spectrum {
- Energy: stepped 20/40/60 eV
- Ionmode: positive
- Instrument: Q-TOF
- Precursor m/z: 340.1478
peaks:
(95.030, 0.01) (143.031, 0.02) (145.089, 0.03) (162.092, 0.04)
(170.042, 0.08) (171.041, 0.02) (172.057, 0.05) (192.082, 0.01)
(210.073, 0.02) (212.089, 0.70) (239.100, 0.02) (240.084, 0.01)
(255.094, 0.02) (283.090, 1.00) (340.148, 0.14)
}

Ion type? [M+H]+
Formula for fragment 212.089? C11H12F2NO+
What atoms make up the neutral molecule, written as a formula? C16H19F2N3O3
What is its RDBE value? 8
Which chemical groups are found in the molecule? lactam, urea, benzene ring
2D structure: C1CCC(NC(=O)N2CCC2)C(=O)N1c1ccc(OC(F)F)cc1
Record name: N-{1-[4-(difluoromethoxy)phenyl]-2-oxopiperidin-3-yl}azetidine-1-carboxamide
